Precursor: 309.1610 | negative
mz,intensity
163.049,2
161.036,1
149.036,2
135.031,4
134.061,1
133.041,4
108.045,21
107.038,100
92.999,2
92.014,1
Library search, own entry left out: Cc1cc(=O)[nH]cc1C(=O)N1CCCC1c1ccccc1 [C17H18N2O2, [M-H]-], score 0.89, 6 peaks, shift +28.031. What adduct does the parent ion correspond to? [M-H]-. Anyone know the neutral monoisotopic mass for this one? 310.1681. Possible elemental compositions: C19H22N2O2 (+0.5 ppm), C11H26N4O4S (+2.6 ppm), C16H23FN2O3 (-3.2 ppm); 27 CHNOPSFCl formulas within 10 ppm. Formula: C19H22N2O2. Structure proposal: Cc1nc(O)ccc1C(=O)N1CCCC(c2ccccc2)CC1. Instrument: Bruker timsTOF Pro 2. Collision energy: 60 eV. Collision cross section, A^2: 184.4.
